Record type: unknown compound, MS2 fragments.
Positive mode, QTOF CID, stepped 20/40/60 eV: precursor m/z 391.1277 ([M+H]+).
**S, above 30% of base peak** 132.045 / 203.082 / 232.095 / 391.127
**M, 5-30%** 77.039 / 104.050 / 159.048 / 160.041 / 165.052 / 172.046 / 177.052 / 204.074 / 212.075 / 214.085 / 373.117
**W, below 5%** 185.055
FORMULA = C20H17F3N2O3
SMILES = O=C(Cc1noc2ccccc12)N1CCOC(c2cccc(C(F)(F)F)c2)C1
